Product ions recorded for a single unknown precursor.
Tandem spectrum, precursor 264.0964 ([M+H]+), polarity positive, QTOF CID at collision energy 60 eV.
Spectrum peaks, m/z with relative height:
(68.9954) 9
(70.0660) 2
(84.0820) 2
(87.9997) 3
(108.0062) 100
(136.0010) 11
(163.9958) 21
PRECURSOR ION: C10H13F3N3O2+
FORMULA: C10H12F3N3O2
SMILES: CN(C(=O)c1coc(C(F)(F)F)n1)C1CC(N)C1
